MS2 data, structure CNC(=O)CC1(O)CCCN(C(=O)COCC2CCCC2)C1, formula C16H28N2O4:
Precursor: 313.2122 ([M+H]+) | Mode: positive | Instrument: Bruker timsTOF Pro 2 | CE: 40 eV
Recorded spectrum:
79.054  8 "C6H7+"
81.070  25 "C6H9+"
83.086  30 "C6H11+"
96.081  100 "C6H10N+"
98.097  9 "C6H12N+"
110.061  6 "C6H8NO+"
110.097  12 "C7H12N+"
124.076  70 "C7H10NO+"
126.092  16 "C7H12NO+"
136.076  22 "C8H10NO+"
137.107  12 "C8H13N2+"
138.092  84 "C8H12NO+"
154.087  28 "C8H12NO2+"
155.119  59 "C8H15N2O+"
165.103  5 "C9H13N2O+"
167.118  48 "C9H15N2O+"
177.104  11 "C10H13N2O+"
182.082  15 "C9H12NO3+"
195.115  8 "C10H15N2O2+"
213.125  20 "C10H17N2O3+"
Collision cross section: 177.0
